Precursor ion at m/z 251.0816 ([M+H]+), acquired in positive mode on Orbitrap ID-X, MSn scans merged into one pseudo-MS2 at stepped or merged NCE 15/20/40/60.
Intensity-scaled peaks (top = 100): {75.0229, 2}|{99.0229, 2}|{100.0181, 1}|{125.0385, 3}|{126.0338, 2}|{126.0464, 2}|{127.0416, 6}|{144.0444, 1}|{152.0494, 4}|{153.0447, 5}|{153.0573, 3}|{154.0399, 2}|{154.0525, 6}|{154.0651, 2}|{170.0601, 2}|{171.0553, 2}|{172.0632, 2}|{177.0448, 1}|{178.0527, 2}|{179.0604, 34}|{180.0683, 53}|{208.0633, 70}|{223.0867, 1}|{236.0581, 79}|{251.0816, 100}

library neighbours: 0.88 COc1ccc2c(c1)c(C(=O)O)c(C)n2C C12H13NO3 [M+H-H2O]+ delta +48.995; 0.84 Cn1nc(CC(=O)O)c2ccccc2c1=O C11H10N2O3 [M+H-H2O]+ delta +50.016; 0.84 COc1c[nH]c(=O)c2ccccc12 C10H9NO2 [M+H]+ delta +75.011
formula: C15H10N2O2
precursor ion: C15H11N2O2+
rdbe: 12
class: Alkaloids and derivatives / Indolonaphthyridine alkaloids
np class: Alkaloids; Tryptophan alkaloids
smiles: COc1ccc2c3ccnc4ccc(=O)n(c2c1)c43
name: 9-Methoxycanthin-6-one
